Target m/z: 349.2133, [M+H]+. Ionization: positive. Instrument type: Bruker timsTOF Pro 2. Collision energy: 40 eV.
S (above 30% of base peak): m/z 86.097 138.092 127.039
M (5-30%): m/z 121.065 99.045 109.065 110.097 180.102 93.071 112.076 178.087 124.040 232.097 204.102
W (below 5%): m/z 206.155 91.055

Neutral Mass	348.2049
Precursor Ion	C19H29N2O4+
Fragments	180.102 C10H14NO2+, 138.092 C8H12NO+, 127.039 C6H7O3+, 121.065 C8H9O+, 110.097 C7H12N+, 109.065 C7H9O+, 99.045 C5H7O2+, 86.097 C5H12N+
Formula	C19H28N2O4
Groups	ester, amide, methoxy, piperidine
Smiles	O=C(OC)C1CC1C(=O)N1CCC2(CC1)CC2C(=O)N1CCCCC1
